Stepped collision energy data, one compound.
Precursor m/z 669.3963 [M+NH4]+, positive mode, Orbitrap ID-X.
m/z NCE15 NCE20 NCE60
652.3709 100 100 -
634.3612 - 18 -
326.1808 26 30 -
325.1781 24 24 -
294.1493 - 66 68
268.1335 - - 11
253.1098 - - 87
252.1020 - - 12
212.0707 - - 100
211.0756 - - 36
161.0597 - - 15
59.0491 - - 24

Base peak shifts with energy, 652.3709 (C34H54NO11+) first, then 212.0707 (C13H10NO2+) at the top of the ramp.
1. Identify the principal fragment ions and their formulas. 652.3709 C34H54NO11+; 634.3612 C34H52NO10+; 294.1493 C19H20NO2+; 268.1335 C17H18NO2+; 253.1098 C16H15NO2+; 252.1020 C16H14NO2+; 212.0707 C13H10NO2+; 211.0756 C14H11O2+
2. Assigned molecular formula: C34H53NO11
3. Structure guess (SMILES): O(CCOCCOCCOCCOCCOC)CCOCCOC1CCC2(O)C3Cc4ccc(O)c5c4C2(CCN3CC=C)C1O5
4. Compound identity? Naloxegol
